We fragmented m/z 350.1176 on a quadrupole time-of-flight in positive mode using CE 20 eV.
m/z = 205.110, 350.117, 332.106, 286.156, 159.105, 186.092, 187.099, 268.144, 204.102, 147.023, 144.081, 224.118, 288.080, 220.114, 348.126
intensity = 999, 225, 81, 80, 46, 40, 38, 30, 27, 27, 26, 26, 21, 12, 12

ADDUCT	[M+H]+
FORMULA	C16H19N3O4S
GROUPS	carboxylic acid, aniline nitrogen, sulfonamide, benzene ring, pyrazole
SMILES	Cn1nccc1S(=O)(=O)N1CC(CCC(=O)O)Cc2ccccc21
NAME	3-{1-[(1-methyl-1H-pyrazol-5-yl)sulfonyl]-1,2,3,4-tetrahydroquinolin-3-yl}propanoic acid
